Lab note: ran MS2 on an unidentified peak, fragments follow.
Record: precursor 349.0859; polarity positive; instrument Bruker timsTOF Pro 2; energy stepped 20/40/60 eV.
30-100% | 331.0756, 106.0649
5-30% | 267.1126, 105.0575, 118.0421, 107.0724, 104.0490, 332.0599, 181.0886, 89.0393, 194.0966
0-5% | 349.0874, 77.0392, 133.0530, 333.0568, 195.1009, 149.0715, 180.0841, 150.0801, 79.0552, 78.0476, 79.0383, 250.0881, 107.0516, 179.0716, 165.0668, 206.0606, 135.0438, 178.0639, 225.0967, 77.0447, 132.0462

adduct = [M+H]+
neutral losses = H3N (ammonia) to 332.0599, H2O (water) to 331.0756
formula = C16H16N2O5S
smiles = Cc1cc(C(N)=O)ccc1NS(=O)(=O)c1ccc(C(=O)O)c(C)c1
name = 4-[(4-carbamoyl-2-methylphenyl)sulfamoyl]-2-methylbenzoic acid
